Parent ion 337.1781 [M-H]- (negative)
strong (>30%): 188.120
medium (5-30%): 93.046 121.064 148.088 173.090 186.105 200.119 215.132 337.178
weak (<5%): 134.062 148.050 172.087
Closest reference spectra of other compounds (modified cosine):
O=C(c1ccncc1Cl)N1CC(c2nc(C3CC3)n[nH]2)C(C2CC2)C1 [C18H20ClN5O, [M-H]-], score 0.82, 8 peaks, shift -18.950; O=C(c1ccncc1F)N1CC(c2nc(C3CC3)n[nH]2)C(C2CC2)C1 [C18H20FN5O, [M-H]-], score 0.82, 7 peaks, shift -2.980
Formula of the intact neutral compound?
C18H22N6O
Report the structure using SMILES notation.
n1ncc(C(=O)N2CC(c3nc(C4CC4)n[nH]3)C(C3CC3)C2)cc1C
Instrument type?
Bruker timsTOF Pro 2
Energy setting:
40 eV
CCS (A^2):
196.0
